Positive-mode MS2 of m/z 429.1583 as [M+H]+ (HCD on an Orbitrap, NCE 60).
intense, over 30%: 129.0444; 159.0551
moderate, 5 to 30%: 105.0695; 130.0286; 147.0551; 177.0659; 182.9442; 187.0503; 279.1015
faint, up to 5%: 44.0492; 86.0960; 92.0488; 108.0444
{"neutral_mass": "428.1518", "precursor_ion": "C21H25N4O4S+", "fragments": "187.0503 C10H7N2O2+; 159.0551 C9H7N2O+; 147.0551 C8H7N2O+; 130.0286 C8H4NO+; 129.0444 C8H5N2+; 92.0488 C6H6N+; 86.0960 C5H12N+; 44.0492 C2H6N+", "formula": "C21H24N4O4S", "rdbe": "12", "groups": "amide, sulfonamide, benzene ring, pyrimidine", "smiles": "CCCCN(C)S(=O)(=O)c1ccc(NC(=O)Cn2cnc3ccccc3c2=O)cc1"}
